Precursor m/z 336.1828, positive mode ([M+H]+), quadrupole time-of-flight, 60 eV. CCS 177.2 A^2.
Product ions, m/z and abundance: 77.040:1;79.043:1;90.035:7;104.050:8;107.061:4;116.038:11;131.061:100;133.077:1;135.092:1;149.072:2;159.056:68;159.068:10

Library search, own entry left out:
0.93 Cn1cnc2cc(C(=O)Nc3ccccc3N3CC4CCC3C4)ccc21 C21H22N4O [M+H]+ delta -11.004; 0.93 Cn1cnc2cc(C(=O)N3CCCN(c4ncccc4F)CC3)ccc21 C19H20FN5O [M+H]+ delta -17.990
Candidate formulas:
C11H23ClFN9 (+1.9 ppm), C19H21N5O (+2.7 ppm), C18H26ClN3O (-2.7 ppm); 26 CHNOPSFCl formulas within 10 ppm
Which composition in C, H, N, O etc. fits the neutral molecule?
C19H21N5O
Looking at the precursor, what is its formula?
C19H22N5O+
Product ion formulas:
159.056 C9H7N2O+, 131.061 C8H7N2+, 116.038 C7H4N2+
2D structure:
Cn1cnc2cc(C(=O)N3CCCN(c4ccncc4)CC3)ccc21
